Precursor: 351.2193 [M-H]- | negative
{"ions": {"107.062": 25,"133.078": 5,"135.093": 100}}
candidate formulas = C21H28N4O (+0.8 ppm), C19H33N2O2P (-3.9 ppm), C11H29FN10S (-4.4 ppm), C20H33ClN2O (-4.4 ppm), C17H34ClFN2O2 (-7.7 ppm); 27 CHNOPSFCl formulas within 10 ppm
formula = C21H28N4O
smiles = O=C(Cc1n[nH]c2c1CCCC2)NC1CCCN(Cc2ccccc2)C1
instrument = Bruker timsTOF Pro 2
collision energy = 40 eV
ccs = 190.3
